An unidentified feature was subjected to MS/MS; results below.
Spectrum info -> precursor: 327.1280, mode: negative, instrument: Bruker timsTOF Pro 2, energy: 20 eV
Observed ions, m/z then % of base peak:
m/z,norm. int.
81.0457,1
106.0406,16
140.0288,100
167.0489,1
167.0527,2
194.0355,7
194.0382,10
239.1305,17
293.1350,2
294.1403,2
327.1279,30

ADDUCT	[M-H]-
FORMULA	C17H20N4OS
NAME	2-[(4-amino-6-methylpyrimidin-2-yl)sulfanyl]-1-(1,2,3,4-tetrahydroisoquinolin-2-yl)propan-1-one
SMILES	Cc1cc(N)nc(SC(C)C(=O)N2CCc3ccccc3C2)n1
